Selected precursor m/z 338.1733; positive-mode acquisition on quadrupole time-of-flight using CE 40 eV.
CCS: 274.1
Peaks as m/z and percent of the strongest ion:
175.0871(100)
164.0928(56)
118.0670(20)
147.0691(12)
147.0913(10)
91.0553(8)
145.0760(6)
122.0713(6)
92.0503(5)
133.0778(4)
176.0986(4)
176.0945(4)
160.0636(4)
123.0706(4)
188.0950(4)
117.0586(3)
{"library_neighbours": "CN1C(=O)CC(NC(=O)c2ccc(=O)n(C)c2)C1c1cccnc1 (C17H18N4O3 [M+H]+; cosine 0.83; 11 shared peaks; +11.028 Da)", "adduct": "[M+H]+", "neutral_mass": "337.1651", "candidate_formulas": "C19H22F3NO (+2.0 ppm), C17H19N7O (+2.7 ppm), C14H29ClN3O2P (-7.6 ppm); 37 CHNOPSFCl formulas within 10 ppm", "formula": "C17H19N7O", "precursor_ion": "C17H20N7O+", "fragments": "175.0871 C10H11N2O+, 147.0691 C7H7N4+, 118.0670 C8H8N+", "smiles": "Cc1nc(NC2CC(=O)N(C)C2c2cccnc2)c2cnn(C)c2n1", "name": "(4R,5S)-4-({1,6-dimethyl-1H-pyrazolo[3,4-d]pyrimidin-4-yl}amino)-1-methyl-5-(pyridin-3-yl)pyrrolidin-2-one"}
